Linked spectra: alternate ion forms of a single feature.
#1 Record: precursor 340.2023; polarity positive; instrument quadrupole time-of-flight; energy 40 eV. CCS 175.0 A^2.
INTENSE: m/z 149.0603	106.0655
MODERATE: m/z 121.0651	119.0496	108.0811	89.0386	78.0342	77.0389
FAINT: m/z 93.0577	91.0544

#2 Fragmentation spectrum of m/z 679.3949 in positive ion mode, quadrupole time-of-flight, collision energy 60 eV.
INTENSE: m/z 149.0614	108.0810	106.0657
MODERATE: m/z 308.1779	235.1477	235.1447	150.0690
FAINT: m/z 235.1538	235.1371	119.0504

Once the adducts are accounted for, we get 339.1950 from 340.2023 as [M+H]+, 339.1938 from 679.3949 as [2M+H]+.
1. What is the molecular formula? C20H25N3O2
2. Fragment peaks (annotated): from the [M+H]+ precursor, 149.0603 C9H9O2+; 121.0651 C8H9O+; 108.0811 C7H10N+; 106.0655 C7H8N+; 89.0386 C7H5+
3. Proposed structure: COCc1cccc(C(=O)N2CCN(C(C)c3cccnc3)CC2)c1
